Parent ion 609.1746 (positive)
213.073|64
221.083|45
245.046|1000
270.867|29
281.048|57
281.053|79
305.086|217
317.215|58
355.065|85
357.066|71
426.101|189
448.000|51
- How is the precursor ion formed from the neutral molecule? [2M+Na]+
- Based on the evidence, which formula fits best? C14H16ClN3O2
- Propose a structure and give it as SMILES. COC1CC(C(N)=O)N(Cc2ccc(Cl)cc2C#N)C1
- MS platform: Bruker timsTOF Pro 2
- Collision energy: 40 eV
- CCS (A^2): 229.4
